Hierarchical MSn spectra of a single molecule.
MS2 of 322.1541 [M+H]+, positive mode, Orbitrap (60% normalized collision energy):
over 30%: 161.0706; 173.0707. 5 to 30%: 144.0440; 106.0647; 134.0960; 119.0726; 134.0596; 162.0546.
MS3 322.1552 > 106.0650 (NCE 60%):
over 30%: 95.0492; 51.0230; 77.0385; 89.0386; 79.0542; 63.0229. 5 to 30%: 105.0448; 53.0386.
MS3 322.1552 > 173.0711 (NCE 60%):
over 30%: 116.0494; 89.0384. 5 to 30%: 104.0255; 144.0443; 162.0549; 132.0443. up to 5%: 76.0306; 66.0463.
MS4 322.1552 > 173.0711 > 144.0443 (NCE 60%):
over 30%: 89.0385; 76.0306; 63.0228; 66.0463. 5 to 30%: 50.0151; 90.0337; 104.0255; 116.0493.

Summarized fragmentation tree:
C19H20N3O2+ -(C12H12N2O2)-> C7H8N+
C19H20N3O2+ -(C9H11NO)-> C10H9N2O+ -(CH3N)-> C9H6NO+
State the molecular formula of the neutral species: C19H19N3O2. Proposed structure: CCc1ccccc1NC(=O)COc1nc(C)nc2ccccc12.
